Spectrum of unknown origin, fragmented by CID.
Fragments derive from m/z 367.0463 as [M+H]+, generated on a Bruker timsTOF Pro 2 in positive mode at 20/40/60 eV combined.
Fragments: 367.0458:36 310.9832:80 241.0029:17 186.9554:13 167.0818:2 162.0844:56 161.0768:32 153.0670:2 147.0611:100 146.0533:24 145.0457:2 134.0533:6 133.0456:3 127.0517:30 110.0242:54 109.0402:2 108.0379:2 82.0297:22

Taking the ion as [M+H]+, the neutral mass is 367.0463 - 1.0073 = 366.0390 Da.
The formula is C16H16BrFN2O2 (+3.0 ppm, RDBE 9).
Can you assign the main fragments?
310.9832 C12H9BrFN2O2+, loss of C4H8
162.0844 C11H11F+, loss of C5H6BrN2O2
161.0768 C11H10F+, loss of C5H7BrN2O2
127.0517 C5H7N2O2+, loss of C11H10BrF
110.0242 C5H4NO2+, loss of C11H13BrFN
For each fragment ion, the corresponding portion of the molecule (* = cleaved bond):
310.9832 *C(NC(=O)c1cc(C)no1)c1cc(F)cc(Br)c1
162.0844 *c1cc(F)cc(C(*)CC2CC2)c1
161.0768 *c1cc(F)cc(C(*)CC2CC2)c1
127.0517 *NC(=O)c1cc(C)no1
The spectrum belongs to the C16H16BrFN2O2 compound Cc1cc(C(=O)NC(CC2CC2)c2cc(F)cc(Br)c2)on1.
